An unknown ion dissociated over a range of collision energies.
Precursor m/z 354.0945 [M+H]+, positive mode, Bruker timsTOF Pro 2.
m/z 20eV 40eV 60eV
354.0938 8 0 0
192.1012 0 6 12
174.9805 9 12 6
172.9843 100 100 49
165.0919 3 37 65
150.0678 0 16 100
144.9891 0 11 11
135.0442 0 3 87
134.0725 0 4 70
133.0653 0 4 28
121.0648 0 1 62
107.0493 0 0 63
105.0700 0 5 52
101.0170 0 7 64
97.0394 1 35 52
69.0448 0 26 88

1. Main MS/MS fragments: 192.1012 C11H14NO2+, 172.9843 C5H5N2OS2+, 165.0919 C10H13O2+, 144.9891 C4H5N2S2+, 135.0442 C8H7O2+, 133.0653 C9H9O+, 121.0648 C8H9O+, 107.0493 C7H7O+
2. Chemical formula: C15H19N3O3S2
3. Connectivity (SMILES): COc1ccc(CCNC(=O)CSc2nnc(C)s2)cc1OC
